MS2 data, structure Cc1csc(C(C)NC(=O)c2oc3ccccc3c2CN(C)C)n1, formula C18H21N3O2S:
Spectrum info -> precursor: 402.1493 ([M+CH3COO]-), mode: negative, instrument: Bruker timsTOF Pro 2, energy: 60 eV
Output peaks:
266.1189 4
266.1078 4
266.1038 11
176.0770 20
176.0718 100 C10H10NO2-
134.0596 4 C8H8NO-
134.0268 7
134.0226 22
133.0674 4 C9H9O-
132.0564 7
120.0452 5
117.0355 7 C8H5O-
108.0485 11
107.0416 6
107.0382 32
106.0313 3
Ion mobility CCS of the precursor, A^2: 213.6
